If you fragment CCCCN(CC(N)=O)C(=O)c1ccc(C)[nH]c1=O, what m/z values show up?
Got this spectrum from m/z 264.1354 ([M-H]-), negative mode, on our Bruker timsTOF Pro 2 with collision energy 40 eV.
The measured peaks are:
strong (>30%): 108.0458 [C6H6NO-] 133.0414 [C7H5N2O-] 151.0512 [C7H7N2O2-]
medium (5-30%): 129.1037 [C6H13N2O-] 130.0882 135.0326 [C7H5NO2-] 189.0546
weak (<5%): 107.0383 [C6H5NO-]
